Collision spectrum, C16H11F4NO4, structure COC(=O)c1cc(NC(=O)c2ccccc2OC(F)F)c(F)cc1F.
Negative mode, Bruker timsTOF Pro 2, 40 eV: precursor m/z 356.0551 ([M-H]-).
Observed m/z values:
strong (>30%): 227.0389 286.0520
medium (5-30%): 183.0494 242.0619 244.0413 260.0368
Ion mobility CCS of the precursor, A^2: 175.1
